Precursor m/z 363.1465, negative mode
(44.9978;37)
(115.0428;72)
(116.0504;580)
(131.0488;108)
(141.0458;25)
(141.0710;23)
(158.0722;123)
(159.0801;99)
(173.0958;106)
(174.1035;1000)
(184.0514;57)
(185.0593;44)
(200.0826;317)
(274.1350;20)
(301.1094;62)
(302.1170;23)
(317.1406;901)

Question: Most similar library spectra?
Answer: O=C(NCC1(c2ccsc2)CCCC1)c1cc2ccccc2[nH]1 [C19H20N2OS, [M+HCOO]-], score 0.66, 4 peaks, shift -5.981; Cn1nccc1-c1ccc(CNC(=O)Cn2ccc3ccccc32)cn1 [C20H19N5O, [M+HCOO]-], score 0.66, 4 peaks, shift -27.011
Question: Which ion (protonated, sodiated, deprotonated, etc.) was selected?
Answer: [M+HCOO]-
Question: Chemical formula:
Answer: C19H18N4O
Question: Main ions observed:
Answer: 317.1406 C19H17N4O-, 200.0826 C11H10N3O-, 174.1035 C10H12N3-, 158.0722 C9H8N3-, 116.0504 C8H6N-
Question: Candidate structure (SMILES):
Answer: CC(C)c1nc2ccc(NC(=O)c3cccc4[nH]ccc34)cc2[nH]1
Question: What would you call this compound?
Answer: EiM08-38465
Question: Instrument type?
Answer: Orbitrap ID-X, MSn scans merged into one pseudo-MS2
Question: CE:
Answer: NCE 15/20/40/60 merged
